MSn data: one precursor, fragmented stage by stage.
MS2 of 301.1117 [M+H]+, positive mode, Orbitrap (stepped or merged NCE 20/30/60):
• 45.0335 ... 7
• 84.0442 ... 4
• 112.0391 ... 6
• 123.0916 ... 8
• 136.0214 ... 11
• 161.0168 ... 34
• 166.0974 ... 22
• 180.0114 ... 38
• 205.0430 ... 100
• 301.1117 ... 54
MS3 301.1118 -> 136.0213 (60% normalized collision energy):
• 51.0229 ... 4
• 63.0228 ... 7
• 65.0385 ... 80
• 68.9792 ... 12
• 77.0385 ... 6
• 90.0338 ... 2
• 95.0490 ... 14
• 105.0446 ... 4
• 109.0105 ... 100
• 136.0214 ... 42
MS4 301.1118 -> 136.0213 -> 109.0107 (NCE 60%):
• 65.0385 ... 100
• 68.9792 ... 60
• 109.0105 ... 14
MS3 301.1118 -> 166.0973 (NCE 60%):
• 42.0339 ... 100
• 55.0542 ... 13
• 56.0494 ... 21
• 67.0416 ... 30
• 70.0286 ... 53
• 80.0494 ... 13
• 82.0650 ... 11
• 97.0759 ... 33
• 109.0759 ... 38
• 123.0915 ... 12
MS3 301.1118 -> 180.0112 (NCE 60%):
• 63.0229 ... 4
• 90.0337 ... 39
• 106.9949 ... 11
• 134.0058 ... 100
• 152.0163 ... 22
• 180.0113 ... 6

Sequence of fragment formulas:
C15H17N4OS+ -(C8H11N3O)-> C7H6NS+ -(CHN)-> C6H5S+
C15H17N4OS+ -(C7H5NS)-> C8H12N3O+
Molecular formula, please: C15H16N4OS
Output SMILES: O=C(NCCn1nc(C)cc1C)c1nc2ccccc2s1
